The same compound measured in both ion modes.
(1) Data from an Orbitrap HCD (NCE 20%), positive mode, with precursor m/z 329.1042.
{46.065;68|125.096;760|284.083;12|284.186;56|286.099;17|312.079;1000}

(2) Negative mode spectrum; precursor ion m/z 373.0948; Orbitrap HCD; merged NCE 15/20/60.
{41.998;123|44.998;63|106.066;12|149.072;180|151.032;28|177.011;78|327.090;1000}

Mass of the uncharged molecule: 328.0969 from 329.1042 as [M+H]+, 328.0966 from 373.0948 as [M+HCOO]-.
What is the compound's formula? C18H17ClN2O2
Write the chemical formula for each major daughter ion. from the [M+H]+ precursor, 312.079 C18H15ClNO2+
Propose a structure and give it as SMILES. Cc1ccc(NC(=O)C2CC2c2ccc(Cl)cc2)cc1C(N)=O
